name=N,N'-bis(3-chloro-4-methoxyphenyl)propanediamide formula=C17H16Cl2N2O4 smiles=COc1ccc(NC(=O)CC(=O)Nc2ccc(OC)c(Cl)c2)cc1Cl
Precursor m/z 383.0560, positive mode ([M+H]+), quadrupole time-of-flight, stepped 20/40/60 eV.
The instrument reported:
mass/charge | RelativeIntensity
226.0269 | 1.00
156.0220 | 0.65
365.0471 | 0.55
383.0585 | 0.26
158.0374 | 0.25
182.0377 | 0.23
184.0172 | 0.18
180.0232 | 0.15
155.0263 | 0.11
106.0299 | 0.11
123.0692 | 0.10
164.9975 | 0.07
CCS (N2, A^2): 198.3
